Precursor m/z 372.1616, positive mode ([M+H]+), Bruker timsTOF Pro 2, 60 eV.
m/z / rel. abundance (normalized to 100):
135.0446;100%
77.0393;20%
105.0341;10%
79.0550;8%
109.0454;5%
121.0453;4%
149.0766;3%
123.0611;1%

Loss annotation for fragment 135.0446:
C13H16FNO2
Which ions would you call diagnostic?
135.0446 = methylenedioxybenzyl or methoxybenzoyl, 109.0454 = fluorobenzyl
What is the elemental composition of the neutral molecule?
C21H22FNO4
Sum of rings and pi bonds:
11
Candidate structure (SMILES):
CN(Cc1ccc2c(c1)OCO2)C(=O)C1(c2ccc(F)cc2)CCOCC1
